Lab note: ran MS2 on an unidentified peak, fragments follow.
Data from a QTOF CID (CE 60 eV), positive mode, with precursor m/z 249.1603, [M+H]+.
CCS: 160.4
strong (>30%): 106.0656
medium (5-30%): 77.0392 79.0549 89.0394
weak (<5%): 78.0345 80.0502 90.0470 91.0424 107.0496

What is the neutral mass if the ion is [M+H]+? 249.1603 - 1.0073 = 248.1530 Da.
The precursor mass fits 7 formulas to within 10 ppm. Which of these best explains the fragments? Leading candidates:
C14H20N2O2 +2.2 ppm, 100%
C11H21FN2O3 -2.4 ppm, 28%
C7H17FN8O +8.4 ppm, 31%
C14H20N2O2 accounts for the largest share of fragment intensity and is selected (+2.2 ppm, RDBE 6).
Diagnostic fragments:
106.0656 C7H8N+, loss of C7H13NO2
90.0470 C7H6+, loss of C7H15N2O2
89.0394 C7H5+, loss of C7H16N2O2
79.0549 C6H7+, loss of C8H14N2O2
77.0392 C6H5+, loss of C8H16N2O2; phenyl
Matched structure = 4-[(6-methyl-1,4-oxazepan-4-yl)methyl]benzamide, C14H20N2O2, CC1COCCN(Cc2ccc(C(N)=O)cc2)C1
Heads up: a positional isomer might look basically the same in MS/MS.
